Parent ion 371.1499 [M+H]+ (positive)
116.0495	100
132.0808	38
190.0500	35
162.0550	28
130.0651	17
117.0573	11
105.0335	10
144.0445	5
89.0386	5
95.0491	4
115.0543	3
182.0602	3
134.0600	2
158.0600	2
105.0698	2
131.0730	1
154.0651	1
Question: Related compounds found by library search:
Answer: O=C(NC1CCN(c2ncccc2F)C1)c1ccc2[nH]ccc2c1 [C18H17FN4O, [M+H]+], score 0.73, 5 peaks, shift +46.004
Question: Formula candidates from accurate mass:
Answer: C22H18N4O2 (-1.0 ppm), C15H15FN10O (+3.2 ppm), C9H22F4N6O3S (+4.3 ppm); 46 CHNOPSFCl formulas within 5 ppm
Question: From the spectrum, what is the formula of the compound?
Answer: C22H18N4O2
Question: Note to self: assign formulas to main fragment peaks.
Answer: 144.0445 C9H6NO+, 132.0808 C9H10N+, 130.0651 C9H8N+, 117.0573 C8H7N+, 116.0495 C8H6N+, 115.0543 C9H7+, 89.0386 C7H5+
Question: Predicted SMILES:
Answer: O=C(c1coc(-c2ccccc2)n1)N1CC(n2cccn2)Cc2ccccc21
Question: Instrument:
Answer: Orbitrap ID-X
Question: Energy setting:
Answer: NCE 60
